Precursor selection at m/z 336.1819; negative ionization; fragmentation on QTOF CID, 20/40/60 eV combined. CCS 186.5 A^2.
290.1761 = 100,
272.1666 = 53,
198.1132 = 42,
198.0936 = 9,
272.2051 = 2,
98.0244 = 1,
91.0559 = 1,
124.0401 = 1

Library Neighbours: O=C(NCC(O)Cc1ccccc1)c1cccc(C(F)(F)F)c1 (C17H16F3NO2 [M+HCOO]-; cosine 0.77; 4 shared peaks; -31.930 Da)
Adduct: [M+HCOO]-
Formula: C17H25NO3
Fragments: 290.1761 C17H24NO3-, 272.1666 C17H22NO2-, 198.1132 C10H16NO3-
Rdbe: 6
Smiles: CC(C)(C)OC1CC(NC(=O)C(O)Cc2ccccc2)C1
